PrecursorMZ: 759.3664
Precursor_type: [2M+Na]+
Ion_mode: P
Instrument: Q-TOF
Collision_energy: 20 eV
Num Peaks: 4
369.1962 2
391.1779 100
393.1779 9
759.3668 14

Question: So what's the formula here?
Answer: C17H28N4O3S
